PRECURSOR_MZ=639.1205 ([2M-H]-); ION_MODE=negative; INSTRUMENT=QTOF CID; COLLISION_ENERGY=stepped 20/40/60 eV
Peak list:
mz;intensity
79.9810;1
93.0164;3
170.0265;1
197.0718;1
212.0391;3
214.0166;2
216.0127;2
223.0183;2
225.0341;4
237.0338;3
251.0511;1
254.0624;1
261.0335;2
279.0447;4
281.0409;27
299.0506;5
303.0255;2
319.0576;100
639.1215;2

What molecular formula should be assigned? C12H14F2N2O4S
Functional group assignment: amide, alcohol, sulfonamide, benzene ring
Proposed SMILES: C1N(C(=O)c2cccc(S(N)(=O)=O)c2C)CC1(O)C(F)F
Exam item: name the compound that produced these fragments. 3-[3-(difluoromethyl)-3-hydroxyazetidine-1-carbonyl]-2-methylbenzene-1-sulfonamide
